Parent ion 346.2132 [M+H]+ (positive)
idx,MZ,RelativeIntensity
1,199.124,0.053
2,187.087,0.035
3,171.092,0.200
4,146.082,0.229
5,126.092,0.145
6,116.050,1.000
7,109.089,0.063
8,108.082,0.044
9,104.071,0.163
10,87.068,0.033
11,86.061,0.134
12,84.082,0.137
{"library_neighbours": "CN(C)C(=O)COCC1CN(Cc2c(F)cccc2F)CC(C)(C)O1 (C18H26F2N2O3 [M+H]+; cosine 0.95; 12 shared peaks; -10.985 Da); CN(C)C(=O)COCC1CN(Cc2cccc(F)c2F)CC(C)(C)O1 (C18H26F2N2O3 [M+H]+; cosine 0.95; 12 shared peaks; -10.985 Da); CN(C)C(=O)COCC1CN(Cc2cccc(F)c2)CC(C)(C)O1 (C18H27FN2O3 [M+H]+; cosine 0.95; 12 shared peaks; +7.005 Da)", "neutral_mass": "345.2052", "candidate_formulas": "C12H27N9OS (0.0 ppm), C19H27N3O3 (+2.0 ppm), C18H32ClNO3 (-3.3 ppm), C13H29F2N3O5 (-4.6 ppm); 27 CHNOPSFCl formulas within 10 ppm", "formula": "C19H27N3O3", "smiles": "CN(C)C(=O)COCC1CN(Cc2ccc(C#N)cc2)CC(C)(C)O1", "instrument": "Bruker timsTOF Pro 2", "collision_energy": "40 eV", "ccs": "187.7"}
